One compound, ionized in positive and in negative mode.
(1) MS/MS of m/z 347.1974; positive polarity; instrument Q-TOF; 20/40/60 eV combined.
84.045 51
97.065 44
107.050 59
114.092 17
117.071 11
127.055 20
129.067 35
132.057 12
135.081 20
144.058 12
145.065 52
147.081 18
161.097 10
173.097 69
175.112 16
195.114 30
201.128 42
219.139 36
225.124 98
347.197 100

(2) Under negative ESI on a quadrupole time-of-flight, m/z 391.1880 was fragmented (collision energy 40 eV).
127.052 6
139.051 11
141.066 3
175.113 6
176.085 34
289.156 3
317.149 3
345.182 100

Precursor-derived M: 346.1901 from 347.1974 as [M+H]+; 346.1898 from 391.1880 as [M+HCOO]-.
formula: C19H26N2O4
fragments: from the [M+H]+ precursor, 225.124 C11H17N2O3+, 173.097 C12H13O+, 145.065 C10H9O+, 107.050 C7H7O+, 84.045 C4H6NO+
smiles: CCOc1ccc(C2(CNC(=O)C3CCC(=O)N3)CCOCC2)cc1
